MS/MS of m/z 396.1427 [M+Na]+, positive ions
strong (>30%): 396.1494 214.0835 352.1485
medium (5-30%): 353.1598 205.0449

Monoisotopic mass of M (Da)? 373.1525. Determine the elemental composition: C20H23NO6. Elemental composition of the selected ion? C20H23NNaO6+. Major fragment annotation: 352.1485 C19H23NNaO4+, 214.0835 C11H13NNaO2+. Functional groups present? carboxylic acid, amide, methoxy, benzene ring, furan. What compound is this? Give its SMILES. COc1cc2c(cc1OC)C(CC(=O)O)N(C(=O)c1cc(C)oc1C)CC2. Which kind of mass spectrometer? Bruker timsTOF Pro 2. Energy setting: 20 eV. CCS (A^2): 203.0.
